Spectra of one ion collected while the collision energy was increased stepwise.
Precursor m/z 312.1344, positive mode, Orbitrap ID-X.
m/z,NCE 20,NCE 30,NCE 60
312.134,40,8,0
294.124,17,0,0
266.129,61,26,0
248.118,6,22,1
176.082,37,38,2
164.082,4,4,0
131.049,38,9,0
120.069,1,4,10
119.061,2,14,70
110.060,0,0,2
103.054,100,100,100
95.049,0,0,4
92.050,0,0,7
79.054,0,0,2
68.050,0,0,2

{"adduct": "[M+H]+", "formula": "C17H17N3O3", "smiles": "O=C(NCC(C(=O)O)c1ccccc1)c1ccnc(C2CC2)n1"}
